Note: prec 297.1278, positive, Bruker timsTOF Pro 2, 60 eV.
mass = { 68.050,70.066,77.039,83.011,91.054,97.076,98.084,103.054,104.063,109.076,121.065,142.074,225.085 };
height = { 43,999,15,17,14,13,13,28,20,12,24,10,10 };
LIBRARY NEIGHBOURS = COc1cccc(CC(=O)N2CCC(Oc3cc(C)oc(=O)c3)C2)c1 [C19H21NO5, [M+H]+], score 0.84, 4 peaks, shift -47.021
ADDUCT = [M+H]+
FORMULA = C14H20N2O3S
FRAGMENTS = 70.066 C4H8N+, 68.050 C4H6N+
DIAGNOSTIC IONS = 70.066 = pyrrolinium (proline/pyrrolidine immonium)
SMILES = CS(=O)(=O)c1ccc(CCNC(=O)C2CCCN2)cc1
